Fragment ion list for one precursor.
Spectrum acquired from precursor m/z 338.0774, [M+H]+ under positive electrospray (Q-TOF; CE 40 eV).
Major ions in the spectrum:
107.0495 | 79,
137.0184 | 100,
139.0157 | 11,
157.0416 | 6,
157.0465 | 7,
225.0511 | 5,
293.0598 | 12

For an [M+H]+ ion, the uncharged species has mass 338.0774 - 1.0073 = 337.0701 Da.
Formula: C15H13F2N3O2S, +1.4 ppm, RDBE 10 (one of 96 candidates at 10 ppm).
How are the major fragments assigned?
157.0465 C8H7F2O+, loss of C7H7N3OS
107.0495 C7H7O+, loss of C8H7F2N3OS; hydroxybenzyl
Fragment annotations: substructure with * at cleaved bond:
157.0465 *Cc1ccc(OC(F)F)cc1
107.0495 *Cc1ccc(O*)cc1
All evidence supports C15H13F2N3O2S with the connectivity O=C(Cc1cn2ccsc2n1)NCc1ccc(OC(F)F)cc1.
